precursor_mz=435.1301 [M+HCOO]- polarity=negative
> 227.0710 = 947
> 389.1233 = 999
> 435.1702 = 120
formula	C20H22O8
np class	Shikimates and Phenylpropanoids; Stilbenoids; Monomeric stilbenes
groups	phenol; alcohol; glycoside; benzene ring
name	Resveratrol 3-Glucoside
smiles	OCC1OC(Oc2cc(O)cc(C=Cc3ccc(O)cc3)c2)C(O)C(O)C1O
reported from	Vitis vinifera, Picea sitchensis, Picea obovata and others
instrument	Orbitrap ID-X
collision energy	NCE 15%
